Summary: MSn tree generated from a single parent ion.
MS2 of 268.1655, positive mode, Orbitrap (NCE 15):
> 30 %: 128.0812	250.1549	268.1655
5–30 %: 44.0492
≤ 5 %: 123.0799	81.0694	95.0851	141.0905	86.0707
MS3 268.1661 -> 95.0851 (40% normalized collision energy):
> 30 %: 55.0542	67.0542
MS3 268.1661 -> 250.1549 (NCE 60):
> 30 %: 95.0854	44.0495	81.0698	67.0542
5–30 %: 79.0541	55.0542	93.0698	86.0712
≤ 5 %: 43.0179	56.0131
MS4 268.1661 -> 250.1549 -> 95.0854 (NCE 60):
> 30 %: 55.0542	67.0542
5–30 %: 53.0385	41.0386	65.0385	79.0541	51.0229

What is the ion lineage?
C13H22N3O3+ -(C6H11N3O3)-> C7H11+
C13H22N3O3+ -(H2O)-> C13H20N3O2+ -(C6H9N3O2)-> C7H11+
Which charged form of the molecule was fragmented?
[M+H]+
Formula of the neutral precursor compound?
C13H21N3O3
In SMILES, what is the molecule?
Cc1nc(CN(C)C(=O)CC2CCCCC2O)no1
